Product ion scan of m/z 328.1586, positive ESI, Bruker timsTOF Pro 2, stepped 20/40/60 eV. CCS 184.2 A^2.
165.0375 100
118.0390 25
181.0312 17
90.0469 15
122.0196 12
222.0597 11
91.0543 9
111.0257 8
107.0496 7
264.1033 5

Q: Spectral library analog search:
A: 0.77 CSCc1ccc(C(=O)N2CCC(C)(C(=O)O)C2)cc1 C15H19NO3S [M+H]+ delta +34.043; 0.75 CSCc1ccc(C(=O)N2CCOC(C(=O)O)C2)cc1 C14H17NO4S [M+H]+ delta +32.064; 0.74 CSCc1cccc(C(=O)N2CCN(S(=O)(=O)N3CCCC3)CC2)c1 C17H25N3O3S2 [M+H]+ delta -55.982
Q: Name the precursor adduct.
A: [M+H]+
Q: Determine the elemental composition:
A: C16H25NO4S
Q: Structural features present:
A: methoxy, sulfonamide, benzene ring
Q: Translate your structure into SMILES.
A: C1CC(CS(=O)(=O)N(C)CCc2ccccc2OC)CCO1
